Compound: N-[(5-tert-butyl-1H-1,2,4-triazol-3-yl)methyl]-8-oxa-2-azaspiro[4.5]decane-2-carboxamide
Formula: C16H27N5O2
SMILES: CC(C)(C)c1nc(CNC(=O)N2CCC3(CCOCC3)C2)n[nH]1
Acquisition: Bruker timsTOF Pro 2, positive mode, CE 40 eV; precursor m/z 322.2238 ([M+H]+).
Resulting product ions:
138.103(100) C7H12N3+
181.109(65) C8H13N4O+
142.123(38) C8H16NO+
138.092(30) C8H12NO+
168.102(12) C9H14NO2+
139.101(10)
79.055(7) C6H7+
150.092(6) C9H12NO+
95.086(6) C7H11+
81.070(6) C6H9+
107.086(6) C8H11+
84.081(4) C5H10N+
CCS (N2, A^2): 186.2
